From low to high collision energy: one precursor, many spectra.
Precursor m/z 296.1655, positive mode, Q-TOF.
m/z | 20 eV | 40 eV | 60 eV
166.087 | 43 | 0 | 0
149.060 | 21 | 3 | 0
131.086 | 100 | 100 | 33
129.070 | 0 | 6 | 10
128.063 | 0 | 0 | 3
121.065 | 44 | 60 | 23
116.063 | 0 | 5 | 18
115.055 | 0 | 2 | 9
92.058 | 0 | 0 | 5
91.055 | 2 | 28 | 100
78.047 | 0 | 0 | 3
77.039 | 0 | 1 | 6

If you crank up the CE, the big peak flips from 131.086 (C10H11+) to 91.055 (C7H7+).
Adduct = [M+H]+
Fragments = 166.087 C9H12NO2+, 149.060 C9H9O2+, 131.086 C10H11+, 129.070 C10H9+, 121.065 C8H9O+, 116.063 C9H8+, 91.055 C7H7+
Formula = C19H21NO2
Smiles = COc1cccc(CC(=O)NC2CCCc3ccccc32)c1
Name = 2-(3-methoxyphenyl)-N-(1,2,3,4-tetrahydronaphthalen-1-yl)acetamide
